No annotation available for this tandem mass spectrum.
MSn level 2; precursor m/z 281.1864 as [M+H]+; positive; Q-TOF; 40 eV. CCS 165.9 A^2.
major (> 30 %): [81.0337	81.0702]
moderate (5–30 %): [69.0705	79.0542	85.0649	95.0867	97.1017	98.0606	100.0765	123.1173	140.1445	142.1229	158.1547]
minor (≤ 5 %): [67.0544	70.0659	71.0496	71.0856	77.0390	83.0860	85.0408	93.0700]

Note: [M+H]+ assumed; M = 281.1864 - 1.0073 = 280.1791 Da.
Formula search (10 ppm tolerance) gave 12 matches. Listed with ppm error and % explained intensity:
C8H24N8OS -0.9 ppm, 54%
C15H24N2O3 +1.5 ppm, 100%
C9H25N6O2P +5.2 ppm, 64%
C13H21FN6 -7.3 ppm, 96%
The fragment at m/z 100.0765 argues against C13H21FN6, since only C15H24N2O3 gives a fit, namely C5H10NO+.
Formula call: C15H24N2O3 | +1.5 ppm | RDBE 5
Identify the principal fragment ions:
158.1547 C9H20NO+, loss of C6H5NO2
123.1173 C9H15+, loss of C6H10N2O3
97.1017 C7H13+, loss of C8H12N2O3
95.0867 C7H11+, loss of C8H14N2O3
85.0649 C5H9O+, loss of C10H16N2O2
81.0702 C6H9+, loss of C9H16N2O3
81.0337 C5H5O+, loss of C10H20N2O2
Substructures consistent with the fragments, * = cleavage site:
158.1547 *NCC1CCOC1C(C)(C)C
81.0337 *Cc1ccoc1
ID: CC(C)(C)C1OCCC1CNC(=O)NCc1ccoc1  FORMULA: C15H24N2O3
Any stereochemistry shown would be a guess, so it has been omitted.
